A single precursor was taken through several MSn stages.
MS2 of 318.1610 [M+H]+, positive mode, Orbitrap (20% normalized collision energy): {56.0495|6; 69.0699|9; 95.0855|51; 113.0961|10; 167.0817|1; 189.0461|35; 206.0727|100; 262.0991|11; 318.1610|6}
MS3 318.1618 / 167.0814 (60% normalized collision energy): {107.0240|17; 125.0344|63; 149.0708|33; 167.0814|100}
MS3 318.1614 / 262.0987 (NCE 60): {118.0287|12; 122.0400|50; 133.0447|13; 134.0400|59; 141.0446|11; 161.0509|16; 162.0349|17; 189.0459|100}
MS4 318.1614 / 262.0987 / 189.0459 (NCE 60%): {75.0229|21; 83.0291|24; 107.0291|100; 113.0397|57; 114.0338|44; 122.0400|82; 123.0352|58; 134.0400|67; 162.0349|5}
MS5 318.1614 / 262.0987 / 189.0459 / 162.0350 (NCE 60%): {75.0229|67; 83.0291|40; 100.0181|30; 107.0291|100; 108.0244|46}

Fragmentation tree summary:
C17H21FN3O2+, minus C4H8 gives C13H13FN3O2+, minus C3H7NO gives C10H6FN2O+, minus CHN gives C9H5FNO+
- Assigned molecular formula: C17H20FN3O2
- Structural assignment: CC1(C)CC(NC(=O)c2cnn(-c3ccccc3F)c2)CCO1
